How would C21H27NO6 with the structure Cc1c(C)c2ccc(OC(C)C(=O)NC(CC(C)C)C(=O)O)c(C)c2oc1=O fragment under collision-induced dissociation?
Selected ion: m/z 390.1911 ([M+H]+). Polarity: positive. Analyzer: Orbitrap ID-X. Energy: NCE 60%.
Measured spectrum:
83.012 (177), 86.096 (425, C5H12N+), 131.085 (309, C10H11+), 149.096 (235), 159.080 (613, C11H11O+), 203.106 (186, C13H15O2+), 205.085 (999, C12H13O3+), 231.101 (226, C14H15O3+)
